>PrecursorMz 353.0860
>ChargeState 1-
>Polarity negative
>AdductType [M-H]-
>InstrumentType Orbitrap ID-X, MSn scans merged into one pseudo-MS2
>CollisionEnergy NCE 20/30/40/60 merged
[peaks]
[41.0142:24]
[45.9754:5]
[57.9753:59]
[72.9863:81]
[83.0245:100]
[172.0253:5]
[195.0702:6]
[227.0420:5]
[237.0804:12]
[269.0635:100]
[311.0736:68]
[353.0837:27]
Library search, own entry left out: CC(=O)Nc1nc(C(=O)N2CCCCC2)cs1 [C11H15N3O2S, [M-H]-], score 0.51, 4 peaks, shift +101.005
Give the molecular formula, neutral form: C13H18N6O2S2
PRECURSOR_FORMULA: C13H17N6O2S2-
Groups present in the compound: amide
Proposed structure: CC(=O)Nc1nnc(CCCCCc2nnc(NC(C)=O)s2)s1
